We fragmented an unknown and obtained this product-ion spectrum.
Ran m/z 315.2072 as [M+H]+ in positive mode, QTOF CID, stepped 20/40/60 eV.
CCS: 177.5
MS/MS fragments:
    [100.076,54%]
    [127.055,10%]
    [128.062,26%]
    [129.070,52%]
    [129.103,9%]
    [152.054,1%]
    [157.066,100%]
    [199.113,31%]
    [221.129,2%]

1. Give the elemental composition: C19H26N2O2
2. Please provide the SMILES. CC(C)Oc1ccc2ccccc2c1CNC(=O)N(C)C(C)C
